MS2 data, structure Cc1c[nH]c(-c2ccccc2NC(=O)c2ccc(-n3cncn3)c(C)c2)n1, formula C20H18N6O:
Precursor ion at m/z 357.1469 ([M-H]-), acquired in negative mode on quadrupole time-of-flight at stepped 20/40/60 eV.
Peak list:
357.1476; 100% (C20H17N6O-)
198.0678; 41% (C11H8N3O-)
312.1269; 17%
298.1114; 14%
339.1380; 11% (C20H15N6-)
310.1116; 10%
324.1145; 10% (C19H12N6-)
158.0722; 8% (C9H8N3-)
68.0259; 7% (C2H2N3-)
256.0888; 5% (C17H10N3-)
296.0994; 4%
270.0936; 4%
Ion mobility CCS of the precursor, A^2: 189.7
